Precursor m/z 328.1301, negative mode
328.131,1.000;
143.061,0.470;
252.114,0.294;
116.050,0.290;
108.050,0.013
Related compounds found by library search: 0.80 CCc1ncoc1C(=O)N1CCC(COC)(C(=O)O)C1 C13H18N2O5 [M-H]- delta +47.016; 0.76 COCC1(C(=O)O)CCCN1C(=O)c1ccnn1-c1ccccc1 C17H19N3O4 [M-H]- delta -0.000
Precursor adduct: [M-H]-
Theoretical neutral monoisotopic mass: 329.1376
Formula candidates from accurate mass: C17H19N3O4 (-0.5 ppm), C9H23N5O6S (+1.4 ppm), C10H16FN9O3 (+4.1 ppm), C10H24FN5O2S2 (+5.6 ppm); 47 CHNOPSFCl formulas within 10 ppm
Write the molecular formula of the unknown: C17H19N3O4
Predicted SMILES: O=C(c1ccn(-c2ccccc2)n1)N1CC(OC)CC1(C)C(=O)O
Instrument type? Bruker timsTOF Pro 2
CE: 20 eV
CCS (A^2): 182.8
